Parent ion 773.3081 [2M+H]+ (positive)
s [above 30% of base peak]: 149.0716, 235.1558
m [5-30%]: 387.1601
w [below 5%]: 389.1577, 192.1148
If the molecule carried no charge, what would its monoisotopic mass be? 386.1510
Identify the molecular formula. C20H23ClN4O2
Peak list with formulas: 235.1558 C12H19N4O+, 149.0716 C8H9N2O+
Rings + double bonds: 11
What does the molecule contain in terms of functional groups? amide; benzene ring; piperazine; pyrazole; aryl chloride
Common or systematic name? 2-(4-chlorophenyl)-1-[4-(4,5,6,7-tetrahydro-2H-indazole-3-carbonyl)piperazin-1-yl]ethan-1-one
Q: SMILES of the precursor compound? C1CCc2c(n[nH]c2C(=O)N2CCN(C(=O)Cc3ccc(Cl)cc3)CC2)C1
Instrument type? Bruker timsTOF Pro 2
CE: 60 eV
Collision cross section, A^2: 259.2
